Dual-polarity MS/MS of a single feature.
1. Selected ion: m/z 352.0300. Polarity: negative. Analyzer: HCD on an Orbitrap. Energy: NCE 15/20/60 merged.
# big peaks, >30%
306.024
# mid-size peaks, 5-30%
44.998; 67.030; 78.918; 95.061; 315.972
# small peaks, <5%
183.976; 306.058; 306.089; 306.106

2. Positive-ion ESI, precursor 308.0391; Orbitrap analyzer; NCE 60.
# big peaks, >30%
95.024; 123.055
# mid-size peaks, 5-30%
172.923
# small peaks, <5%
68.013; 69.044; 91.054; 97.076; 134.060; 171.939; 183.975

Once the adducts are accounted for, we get 307.0318 from 352.0300 as [M+HCOO]-, 307.0318 from 308.0391 as [M+H]+.
Formula	C13H14BrN3O
Fragments	from the [M+H]+ precursor, 123.055 C6H7N2O+, 97.076 C5H9N2+, 95.024 C4H3N2O+, 69.044 C3H5N2+
Smiles	CCn1cc(C(=O)Nc2ccc(Br)c(C)c2)cn1
